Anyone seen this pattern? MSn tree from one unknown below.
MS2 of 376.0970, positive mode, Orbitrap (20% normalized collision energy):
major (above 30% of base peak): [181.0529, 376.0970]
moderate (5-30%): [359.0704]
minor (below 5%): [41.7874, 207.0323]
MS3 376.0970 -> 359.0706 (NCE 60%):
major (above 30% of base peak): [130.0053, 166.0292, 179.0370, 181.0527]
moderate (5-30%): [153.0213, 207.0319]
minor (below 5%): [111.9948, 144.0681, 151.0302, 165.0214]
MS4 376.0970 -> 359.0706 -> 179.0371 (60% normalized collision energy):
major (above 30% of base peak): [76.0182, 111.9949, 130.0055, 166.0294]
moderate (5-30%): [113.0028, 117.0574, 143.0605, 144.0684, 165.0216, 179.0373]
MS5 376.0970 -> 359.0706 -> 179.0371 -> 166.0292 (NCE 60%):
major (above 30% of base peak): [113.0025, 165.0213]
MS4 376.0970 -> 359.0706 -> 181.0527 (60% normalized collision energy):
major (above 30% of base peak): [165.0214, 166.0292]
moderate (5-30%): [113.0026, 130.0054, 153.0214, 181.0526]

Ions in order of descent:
C17H16ClFN5O2+ -(H3N)-> C17H13ClFN4O2+ -(C8H5FN2O2)-> C9H8ClN2+ -(CH)-> C8H7ClN2+
C17H16ClFN5O2+ -(H3N)-> C17H13ClFN4O2+ -(C8H3FN2O2)-> C9H10ClN2+
ADDUCT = [M+H]+
FORMULA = C17H15ClFN5O2
SMILES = CCc1nc2ccc(Cl)cn2c1C(=O)Nc1ccc(F)c(NC(N)=O)c1
